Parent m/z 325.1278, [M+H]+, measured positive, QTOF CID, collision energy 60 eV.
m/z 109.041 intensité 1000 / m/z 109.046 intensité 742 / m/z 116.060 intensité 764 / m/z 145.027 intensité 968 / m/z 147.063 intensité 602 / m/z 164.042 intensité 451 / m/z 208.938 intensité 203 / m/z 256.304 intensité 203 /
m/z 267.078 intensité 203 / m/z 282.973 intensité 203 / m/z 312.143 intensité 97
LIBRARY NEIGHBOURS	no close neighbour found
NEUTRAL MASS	324.1198
FORMULA	C15H15F3N4O
FRAGMENTS	145.027 C7H4F3+
SMILES	c1(C(F)F)ccc(C(=O)N2CCC(n3ccnn3)CC2)cc1F
NAME	1-[4-(difluoromethyl)-3-fluorobenzoyl]-4-(1H-1,2,3-triazol-1-yl)piperidine
